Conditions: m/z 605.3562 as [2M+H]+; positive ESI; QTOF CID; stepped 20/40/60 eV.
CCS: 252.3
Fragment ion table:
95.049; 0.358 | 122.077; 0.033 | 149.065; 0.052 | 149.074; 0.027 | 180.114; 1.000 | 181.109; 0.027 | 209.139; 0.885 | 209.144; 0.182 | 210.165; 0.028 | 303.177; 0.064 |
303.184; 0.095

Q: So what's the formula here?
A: C16H22N4O2
Q: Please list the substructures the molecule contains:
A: lactam, secondary amine, furan, pyrazole
Q: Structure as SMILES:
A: Cc1ccc(CNCC2CC(=O)N(C)C2c2cnn(C)c2)o1
Q: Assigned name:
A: (4S,5R)-1-methyl-5-(1-methyl-1H-pyrazol-4-yl)-4-({[(5-methylfuran-2-yl)methyl]amino}methyl)pyrrolidin-2-one
